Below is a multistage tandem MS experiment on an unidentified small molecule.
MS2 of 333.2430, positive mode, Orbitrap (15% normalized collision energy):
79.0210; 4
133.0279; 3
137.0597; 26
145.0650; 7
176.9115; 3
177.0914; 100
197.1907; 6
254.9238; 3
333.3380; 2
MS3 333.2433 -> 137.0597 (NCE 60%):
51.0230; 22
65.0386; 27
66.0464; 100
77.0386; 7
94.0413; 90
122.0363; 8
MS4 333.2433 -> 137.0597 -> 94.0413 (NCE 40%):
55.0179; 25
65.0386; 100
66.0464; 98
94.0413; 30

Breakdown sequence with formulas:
C21H33O3+ -(C13H24O)-> C8H9O2+ -(C2H3O)-> C6H6O+
adduct	[M+H-H2O]+
formula	C21H34O4
smiles	CCCCCCCCCC(O)CC(=O)CCc1ccc(O)c(OC)c1
name	10-Gingerol
main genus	Zingiber
